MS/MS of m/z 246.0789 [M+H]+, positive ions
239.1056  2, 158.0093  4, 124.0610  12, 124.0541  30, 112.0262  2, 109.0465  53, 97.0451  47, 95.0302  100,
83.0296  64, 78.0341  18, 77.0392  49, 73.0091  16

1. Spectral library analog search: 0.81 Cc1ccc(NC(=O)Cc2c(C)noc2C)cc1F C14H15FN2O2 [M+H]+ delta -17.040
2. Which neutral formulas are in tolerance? C11H8FN5O (+1.4 ppm), C7H17Cl2N3O2 (+7.5 ppm), C8H14F3NO2S (+7.7 ppm), C5H10F3N5O3 (-8.0 ppm); 19 CHNOPSFCl formulas within 10 ppm
3. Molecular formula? C11H8FN5O
4. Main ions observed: 109.0465 C7H6F+, 97.0451 C6H6F+, 95.0302 C6H4F+
5. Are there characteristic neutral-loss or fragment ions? 109.0465 = fluorobenzyl
6. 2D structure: N#Cc1nncn1CC(=O)Nc1ccc(F)cc1
7. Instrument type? Bruker timsTOF Pro 2
8. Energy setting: 60 eV
9. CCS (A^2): 160.8
